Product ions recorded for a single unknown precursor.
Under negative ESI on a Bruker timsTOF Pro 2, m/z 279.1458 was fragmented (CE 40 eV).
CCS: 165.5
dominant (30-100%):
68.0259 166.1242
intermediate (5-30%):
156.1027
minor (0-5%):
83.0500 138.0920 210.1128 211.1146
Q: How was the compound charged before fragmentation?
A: [M-H]-
Q: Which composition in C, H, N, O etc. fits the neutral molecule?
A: C13H20N4O3
Q: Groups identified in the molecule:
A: carboxylic acid; amide; piperidine
Q: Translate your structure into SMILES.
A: O=C(O)CCC1CCCCN1C(=O)CCn1cncn1
